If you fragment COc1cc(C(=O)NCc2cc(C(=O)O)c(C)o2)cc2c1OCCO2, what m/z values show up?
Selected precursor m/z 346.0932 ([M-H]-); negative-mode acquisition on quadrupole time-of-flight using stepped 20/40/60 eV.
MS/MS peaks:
174.0182	13	C9H4NO3-
174.0546	8	C10H8NO2-
196.0468	6
230.0090	48
245.0326	15
258.0400	100	C13H8NO5-
259.0479	12	C13H9NO5-
274.1087	8	C15H16NO4-
302.1047	93	C16H16NO5-
346.0926	60	C17H16NO7-
Collision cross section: 194.3
